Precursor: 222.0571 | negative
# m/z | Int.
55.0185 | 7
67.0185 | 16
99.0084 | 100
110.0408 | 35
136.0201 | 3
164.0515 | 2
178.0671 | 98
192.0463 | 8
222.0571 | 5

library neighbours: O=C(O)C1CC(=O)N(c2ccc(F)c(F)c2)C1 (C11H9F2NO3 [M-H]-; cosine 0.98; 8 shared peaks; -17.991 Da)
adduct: [M-H]-
candidate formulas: C11H10FNO3 (-0.4 ppm), C7H9N7S (+1.6 ppm), C6H11ClFN5O (+3.4 ppm), C14H9NO2 (+4.7 ppm); 7 CHNOPSFCl formulas within 5 ppm
formula: C11H10FNO3
groups: carboxylic acid, lactam, benzene ring, aryl fluoride
smiles: O=C(O)C1CC(=O)N(c2cccc(F)c2)C1
instrument: Orbitrap ID-X
collision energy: 30% (normalized)
